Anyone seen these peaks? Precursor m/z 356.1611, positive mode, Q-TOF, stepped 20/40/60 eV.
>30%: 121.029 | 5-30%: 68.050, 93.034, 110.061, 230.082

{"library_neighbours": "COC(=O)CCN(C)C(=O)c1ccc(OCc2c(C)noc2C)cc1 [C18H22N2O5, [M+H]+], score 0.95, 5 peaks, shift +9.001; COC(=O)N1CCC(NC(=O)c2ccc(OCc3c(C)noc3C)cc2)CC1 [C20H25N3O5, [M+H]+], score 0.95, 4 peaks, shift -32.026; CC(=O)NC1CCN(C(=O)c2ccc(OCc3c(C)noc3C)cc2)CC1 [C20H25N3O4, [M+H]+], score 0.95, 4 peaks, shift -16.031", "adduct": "[M+H]+", "formula": "C19H21N3O4", "fragments": "230.082 C13H12NO3+; 121.029 C7H5O2+; 110.061 C6H8NO+; 93.034 C6H5O+; 68.050 C4H6N+", "name": "4-[(3,5-dimethyl-1,2-oxazol-4-yl)methoxy]-N-methyl-N-[(5-methyl-1,2-oxazol-3-yl)methyl]benzamide", "smiles": "Cc1cc(CN(C)C(=O)c2ccc(OCc3c(C)noc3C)cc2)no1"}
